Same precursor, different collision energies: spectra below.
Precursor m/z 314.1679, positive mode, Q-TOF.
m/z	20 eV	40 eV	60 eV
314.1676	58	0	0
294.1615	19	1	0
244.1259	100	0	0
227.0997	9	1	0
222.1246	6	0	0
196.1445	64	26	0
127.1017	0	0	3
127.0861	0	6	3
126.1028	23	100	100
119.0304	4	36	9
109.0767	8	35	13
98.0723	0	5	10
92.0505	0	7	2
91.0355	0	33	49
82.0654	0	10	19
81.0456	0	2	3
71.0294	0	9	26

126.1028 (C6H12N3+) becomes the base peak at high energy, while 244.1259 (C11H16F2N3O+) holds that role at low energy.
Question: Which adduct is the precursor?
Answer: [M+H]+
Question: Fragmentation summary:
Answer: 294.1615 C15H21FN3O2+, 244.1259 C11H16F2N3O+, 196.1445 C10H18N3O+, 126.1028 C6H12N3+, 119.0304 C5H5F2O+, 91.0355 C4H5F2+, 82.0654 C5H8N+, 71.0294 C4H4F+
Question: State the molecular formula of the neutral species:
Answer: C15H21F2N3O2
Question: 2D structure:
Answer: CC(C)c1nc(C2CCN(C(=O)C3CC3C(F)F)CC2)no1
